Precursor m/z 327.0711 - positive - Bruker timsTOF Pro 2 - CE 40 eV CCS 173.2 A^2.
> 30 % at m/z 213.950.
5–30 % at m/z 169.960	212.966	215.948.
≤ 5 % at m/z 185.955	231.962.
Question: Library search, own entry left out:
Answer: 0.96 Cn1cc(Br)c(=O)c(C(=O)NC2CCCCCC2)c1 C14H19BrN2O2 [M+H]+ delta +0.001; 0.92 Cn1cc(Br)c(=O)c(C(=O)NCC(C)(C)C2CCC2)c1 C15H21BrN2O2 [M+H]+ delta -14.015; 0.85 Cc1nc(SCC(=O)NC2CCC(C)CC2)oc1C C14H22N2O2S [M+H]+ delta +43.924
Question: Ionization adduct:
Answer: [M+H]+
Question: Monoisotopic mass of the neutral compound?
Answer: 326.0630
Question: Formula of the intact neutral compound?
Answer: C14H19BrN2O2
Question: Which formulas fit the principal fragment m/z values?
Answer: 213.950 C7H5BrNO2+, 212.966 C7H6BrN2O+, 169.960 C6H5BrN+
Question: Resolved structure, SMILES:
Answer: C1(NC(=O)c2cn(C)cc(Br)c2=O)CCC(C)CC1
